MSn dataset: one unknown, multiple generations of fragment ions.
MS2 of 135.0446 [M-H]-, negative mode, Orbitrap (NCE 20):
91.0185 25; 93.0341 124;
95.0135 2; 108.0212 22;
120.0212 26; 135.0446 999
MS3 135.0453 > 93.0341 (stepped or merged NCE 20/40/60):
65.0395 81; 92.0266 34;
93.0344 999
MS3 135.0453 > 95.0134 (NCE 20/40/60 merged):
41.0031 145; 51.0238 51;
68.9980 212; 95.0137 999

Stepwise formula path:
C8H7O2- -(C2H2O)-> C6H5O-
C8H7O2- -(C3H4)-> C5H3O2-
{"formula": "C8H8O2", "name": "4'-Hydroxyacetophenone", "smiles": "O=C(C)c1ccc(O)cc1"}
